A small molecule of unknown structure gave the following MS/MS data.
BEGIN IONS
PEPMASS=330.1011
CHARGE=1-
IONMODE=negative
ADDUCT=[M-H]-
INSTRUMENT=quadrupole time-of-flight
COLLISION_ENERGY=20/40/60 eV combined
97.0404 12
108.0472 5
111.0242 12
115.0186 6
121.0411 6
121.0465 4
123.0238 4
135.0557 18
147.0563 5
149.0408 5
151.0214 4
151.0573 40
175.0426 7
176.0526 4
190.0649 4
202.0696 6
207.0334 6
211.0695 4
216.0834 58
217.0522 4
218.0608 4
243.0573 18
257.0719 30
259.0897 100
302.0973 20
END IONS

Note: [M-H]- assumed; M = 330.1011 + 1.0073 = 331.1084 Da.
Even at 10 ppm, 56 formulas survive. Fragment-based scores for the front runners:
C16H18N3O3P -0.6 ppm, 96%
C15H14FN5O3 +0.9 ppm, 99%
C13H16F3N5S +1.6 ppm, 97%
C10H15ClFN9O +3.5 ppm, 98%
C9H15FN9O2P +4.0 ppm, 95%
Best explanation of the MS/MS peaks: C15H14FN5O3 (+0.9 ppm, RDBE 11).
Here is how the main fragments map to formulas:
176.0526 C10H7FNO-, loss of C5H6N4O2
151.0573 C9H8FO-, loss of C6H5N5O2
149.0408 C9H6FO-, loss of C6H7N5O2
123.0238 C10H3-, loss of C5H10FN5O3
121.0465 C8H6F-, loss of C7H7N5O3
115.0186 C8H3O-, loss of C7H10FN5O2
111.0242 C9H3-, loss of C6H10FN5O3
Annotated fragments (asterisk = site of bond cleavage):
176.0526 *NCc1oc2ccc(F)cc2c1C
151.0573 *c1oc2ccc(F)cc2c1C
149.0408 *c1oc2ccc(F)cc2c1C
Our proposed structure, Cc1c(CNC(=O)c2cn(CC(N)=O)nn2)oc2ccc(F)cc12, matches the formula C15H14FN5O3.
